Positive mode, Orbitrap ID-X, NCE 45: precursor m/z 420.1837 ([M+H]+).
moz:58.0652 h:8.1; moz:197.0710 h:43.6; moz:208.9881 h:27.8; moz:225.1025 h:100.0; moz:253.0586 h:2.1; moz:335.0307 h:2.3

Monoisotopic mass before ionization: 419.1764. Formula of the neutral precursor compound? C25H26ClN3O. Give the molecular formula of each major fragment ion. 225.1025 C14H13N2O+, 197.0710 C12H9N2O+, 58.0652 C3H8N+.
